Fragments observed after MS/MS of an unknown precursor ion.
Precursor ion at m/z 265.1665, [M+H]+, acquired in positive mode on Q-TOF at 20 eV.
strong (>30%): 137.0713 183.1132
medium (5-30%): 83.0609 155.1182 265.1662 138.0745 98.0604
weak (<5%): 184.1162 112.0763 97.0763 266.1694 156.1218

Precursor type [M+H]+; M(neutral) = 265.1665 - 1.0073 = 264.1592 Da.
The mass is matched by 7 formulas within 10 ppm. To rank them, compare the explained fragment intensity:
C13H20N4O2 +2.3 ppm, 94%
C10H21FN4O3 -2.1 ppm, 23%
C11H25N2O3P -4.0 ppm, 23%
C8H21ClN8 +5.5 ppm, 12%
Fragment-based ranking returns C13H20N4O2; error = +2.3 ppm, RDBE = 6.
Annotated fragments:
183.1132 C9H15N2O2+, loss of C4H6N2
155.1182 C8H15N2O+, loss of C5H6N2O
137.0713 C7H9N2O+, loss of C6H12N2O
98.0604 C5H8NO+, loss of C8H13N3O
83.0609 C4H7N2+, loss of C9H14N2O2
In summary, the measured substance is Cc1cnn(CCC(=O)N2CCNC(=O)C2(C)C)c1, of composition C13H20N4O2.
